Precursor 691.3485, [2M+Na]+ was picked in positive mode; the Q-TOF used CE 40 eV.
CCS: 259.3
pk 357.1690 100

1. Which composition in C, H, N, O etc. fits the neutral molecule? C20H22N4O
2. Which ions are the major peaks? 357.1690 C20H22N4NaO+
